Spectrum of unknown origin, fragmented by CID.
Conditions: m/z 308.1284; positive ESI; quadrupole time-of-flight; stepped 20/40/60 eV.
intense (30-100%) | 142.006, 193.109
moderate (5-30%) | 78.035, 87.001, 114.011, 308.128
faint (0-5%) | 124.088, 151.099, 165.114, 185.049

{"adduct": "[M+H]+", "neutral_mass": "307.1200", "precursor_ion": "C14H19ClN5O+", "formula": "C14H18ClN5O", "rdbe": "8", "groups": "amide; aniline nitrogen; piperazine; pyrazole; aryl chloride", "smiles": "Cc1cc(N2CCN(C(=O)c3cc(Cl)cn3C)CC2)n[nH]1", "name": "1-(4-chloro-1-methyl-1H-pyrrole-2-carbonyl)-4-(5-methyl-1H-pyrazol-3-yl)piperazine"}
